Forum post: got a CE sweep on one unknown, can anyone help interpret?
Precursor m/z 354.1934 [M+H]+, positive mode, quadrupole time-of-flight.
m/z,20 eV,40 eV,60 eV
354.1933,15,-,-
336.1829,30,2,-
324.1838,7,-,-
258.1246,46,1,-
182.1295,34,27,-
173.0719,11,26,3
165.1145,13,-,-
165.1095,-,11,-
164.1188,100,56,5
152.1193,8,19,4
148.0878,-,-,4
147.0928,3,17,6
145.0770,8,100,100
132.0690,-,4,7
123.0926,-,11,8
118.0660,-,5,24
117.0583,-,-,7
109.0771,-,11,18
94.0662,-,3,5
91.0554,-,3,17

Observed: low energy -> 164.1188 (C9H14N3+) base peak; high energy -> 145.0770 (C9H9N2+) base peak.
Formula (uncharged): C19H23N5O2. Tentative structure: Cc1nn(C)cc1C1OCCC1NC(=O)Cc1nn(C)c2ccccc12. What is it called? N-[(2R,3S)-2-(1,3-dimethyl-1H-pyrazol-4-yl)oxolan-3-yl]-2-(1-methyl-1H-indazol-3-yl)acetamide.
